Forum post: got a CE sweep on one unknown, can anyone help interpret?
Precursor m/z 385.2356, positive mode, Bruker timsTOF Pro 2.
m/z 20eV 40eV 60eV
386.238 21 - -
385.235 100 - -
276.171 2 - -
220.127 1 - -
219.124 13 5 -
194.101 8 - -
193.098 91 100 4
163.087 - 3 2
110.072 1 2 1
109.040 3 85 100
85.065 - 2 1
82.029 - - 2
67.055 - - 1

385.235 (C20H29N6O2+) is most intense at low collision energy but is overtaken by 109.040 (C5H5N2O+) at high collision energy.
adduct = [M+H]+
fragments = 219.124 C11H15N4O+, 193.098 C10H13N2O2+, 109.040 C5H5N2O+
formula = C20H28N6O2
smiles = Cc1c(C(=O)N2CCC(N(C)c3cccnn3)CC2)cnn1C1CCOCC1
